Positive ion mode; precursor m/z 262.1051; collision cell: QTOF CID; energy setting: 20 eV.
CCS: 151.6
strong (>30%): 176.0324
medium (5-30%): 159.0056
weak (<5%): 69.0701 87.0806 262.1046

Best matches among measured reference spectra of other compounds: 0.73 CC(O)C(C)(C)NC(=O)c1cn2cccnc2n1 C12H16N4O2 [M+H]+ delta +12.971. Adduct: [M+H]+. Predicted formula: C12H14F3NO2. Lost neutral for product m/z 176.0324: C5H10O. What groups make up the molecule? amide, alcohol, benzene ring, aryl fluoride. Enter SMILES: c1(F)cc(F)c(F)cc1C(=O)NC(C)(CC)CO.
